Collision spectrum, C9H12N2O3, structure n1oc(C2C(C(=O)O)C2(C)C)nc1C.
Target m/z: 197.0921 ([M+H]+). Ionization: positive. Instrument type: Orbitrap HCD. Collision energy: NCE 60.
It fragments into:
41.0384	113
42.0337	33
43.0177	39
53.0383	48
55.0176	37
56.0128	114
65.0383	228
67.0539	800
69.0444	30
76.9979	61
82.0648	38
83.0236	999
86.0032	194
94.0648	33
95.0488	215
